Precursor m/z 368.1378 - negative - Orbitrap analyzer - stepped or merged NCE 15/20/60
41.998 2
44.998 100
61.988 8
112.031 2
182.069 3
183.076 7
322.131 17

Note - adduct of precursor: [M+HCOO]-. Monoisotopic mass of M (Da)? 323.1394. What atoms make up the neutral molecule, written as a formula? C14H18FN5O3. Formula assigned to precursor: C15H19FN5O5-. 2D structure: C1CN(C(=O)NC2CCOCC2)CC(=O)N1c1ncc(F)cn1.
